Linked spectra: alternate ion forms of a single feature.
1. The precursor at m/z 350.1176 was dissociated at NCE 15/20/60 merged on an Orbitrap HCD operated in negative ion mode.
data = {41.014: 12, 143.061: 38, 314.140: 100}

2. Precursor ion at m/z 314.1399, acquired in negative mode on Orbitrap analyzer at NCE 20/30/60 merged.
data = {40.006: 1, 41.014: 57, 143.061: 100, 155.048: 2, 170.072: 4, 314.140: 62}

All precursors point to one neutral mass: 315.1482 from 350.1176 as [M+Cl]-; 315.1472 from 314.1399 as [M-H]-.
1. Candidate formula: C19H17N5
2. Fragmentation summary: from the [M+Cl]- precursor, 314.140 C19H16N5-, 143.061 C9H7N2-, 41.014 CHN2-
3. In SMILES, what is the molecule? CC(N=C(NC#N)Nc1cccc2ncccc12)c1ccccc1
